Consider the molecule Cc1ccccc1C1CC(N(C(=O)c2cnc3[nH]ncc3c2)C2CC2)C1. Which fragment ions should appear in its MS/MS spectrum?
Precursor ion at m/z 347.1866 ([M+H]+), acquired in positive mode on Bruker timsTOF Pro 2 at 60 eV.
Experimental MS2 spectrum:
77.0393 14 C6H5+
79.0547 12 C6H7+
91.0295 11
91.0548 34 C7H7+
103.0547 19 C8H7+
105.0704 85 C8H9+
115.0548 52 C9H7+
117.0672 33
118.0404 100 C6H4N3+
120.0561 15 C6H6N3+
128.0624 32 C10H8+
129.0702 54 C10H9+
130.0762 60 C10H10+
146.0372 47 C7H4N3O+
148.0510 49 C7H6N3O+
158.0716 16
CCS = 191.4
